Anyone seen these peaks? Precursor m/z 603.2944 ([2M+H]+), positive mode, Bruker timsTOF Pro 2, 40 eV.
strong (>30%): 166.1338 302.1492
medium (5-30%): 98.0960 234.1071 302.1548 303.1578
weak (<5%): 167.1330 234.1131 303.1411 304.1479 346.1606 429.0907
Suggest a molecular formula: C16H19N3O3
Which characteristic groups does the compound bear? amide; phenol; benzene ring; piperidine; imidazole
Q: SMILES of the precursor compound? CC1CCN(C(=O)c2ccc(O)cc2O)CC1n1ccnc1
